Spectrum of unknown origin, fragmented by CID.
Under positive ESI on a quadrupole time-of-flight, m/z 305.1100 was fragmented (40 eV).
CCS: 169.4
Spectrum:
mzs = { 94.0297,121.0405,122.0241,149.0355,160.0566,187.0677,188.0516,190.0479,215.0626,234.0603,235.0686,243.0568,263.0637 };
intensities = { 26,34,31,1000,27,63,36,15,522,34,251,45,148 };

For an [M+H-NH3]+ ion, the uncharged species has mass 305.1100 + 16.0193 = 321.1293 Da.
Formula: C16H17F2N3O2, +1.2 ppm, RDBE 9 (one of 42 candidates at 10 ppm).
With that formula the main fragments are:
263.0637 C13H9F2N2O2+, loss of propene (C3H6)
243.0568 C13H8FN2O2+, loss of C3H7F
235.0686 C12H9F2N2O+, loss of C4H6O
234.0603 C12H8F2N2O+, loss of C4H7O
187.0677 C8H9F2N2O+, loss of C8H6O
149.0355 C7H5N2O2+, loss of C9H10F2
122.0241 C6H4NO2+, loss of C10H11F2N
Bond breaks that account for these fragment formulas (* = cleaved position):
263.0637 *Oc1cncc(NC(=O)C(*)c2ccc(F)cc2F)c1
187.0677 *NC(=O)C(N)c1ccc(F)cc1F
149.0355 *COc1cncc(NC(*)=O)c1
Candidate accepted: CCCOc1cncc(NC(=O)C(N)c2ccc(F)cc2F)c1, C16H17F2N3O2.
